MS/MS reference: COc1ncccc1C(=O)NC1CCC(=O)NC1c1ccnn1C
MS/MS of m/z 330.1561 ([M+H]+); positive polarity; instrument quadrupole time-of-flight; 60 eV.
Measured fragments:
Strong: 78.0341 [C5H4N+] 136.0397 [C7H6NO2+]
Medium: 80.0495 [C5H6N+] 108.0446 [C6H6NO+] 106.0292 [C6H4NO+] 95.0604 [C5H7N2+] 119.0610 [C7H7N2+] 136.0876 [C7H10N3+]
Weak: 83.0604 [C4H7N2+] 92.0491 [C6H6N+] 93.0208 178.0991 [C9H12N3O+]
